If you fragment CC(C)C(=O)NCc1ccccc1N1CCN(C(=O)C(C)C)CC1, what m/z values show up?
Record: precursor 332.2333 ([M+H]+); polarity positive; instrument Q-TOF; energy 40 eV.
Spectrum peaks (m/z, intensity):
strong (>30%): 175.124
medium (5-30%): 120.081 140.108 146.097 163.124 174.116 245.166
weak (<5%): 114.092 118.066 132.081 158.097 160.100 190.123 233.165
CCS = 183.6
